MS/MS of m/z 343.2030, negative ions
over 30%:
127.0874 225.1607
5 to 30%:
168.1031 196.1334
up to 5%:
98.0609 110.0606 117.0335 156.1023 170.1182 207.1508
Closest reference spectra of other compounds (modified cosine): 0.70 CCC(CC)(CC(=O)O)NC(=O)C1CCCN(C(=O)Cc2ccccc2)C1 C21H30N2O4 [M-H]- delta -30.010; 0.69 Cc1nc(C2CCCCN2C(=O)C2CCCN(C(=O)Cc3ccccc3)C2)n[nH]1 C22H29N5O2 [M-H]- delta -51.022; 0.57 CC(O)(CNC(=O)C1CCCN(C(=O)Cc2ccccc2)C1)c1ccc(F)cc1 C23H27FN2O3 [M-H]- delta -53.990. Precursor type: [M-H]-. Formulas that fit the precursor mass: C20H28N2O3 (+0.8 ppm), C17H32ClF3O (+2.6 ppm), C19H33ClO3 (-4.5 ppm), C20H28F4 (-7.1 ppm); 27 CHNOPSFCl formulas within 10 ppm. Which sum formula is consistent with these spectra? C20H28N2O3. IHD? 8. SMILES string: O=C(NCC1CCCC1O)C1CCCN(C(=O)Cc2ccccc2)C1. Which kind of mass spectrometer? Bruker timsTOF Pro 2. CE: 40 eV. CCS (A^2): 187.2.
